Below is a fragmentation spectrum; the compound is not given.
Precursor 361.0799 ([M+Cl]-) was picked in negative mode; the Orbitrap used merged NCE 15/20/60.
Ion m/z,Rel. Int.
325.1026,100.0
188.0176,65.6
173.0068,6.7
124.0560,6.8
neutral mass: 326.1100
precursor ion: C15H19ClFN2O3S-
fragments: 325.1026 C15H18FN2O3S-
neutral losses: ClH (hydrogen chloride) to 325.1026
formula: C15H19FN2O3S
rdbe: 7
groups: alcohol; sulfonamide; benzene ring; aryl fluoride
smiles: Cc1cc(S(=O)(=O)NCCC(O)c2cccn2C)ccc1F
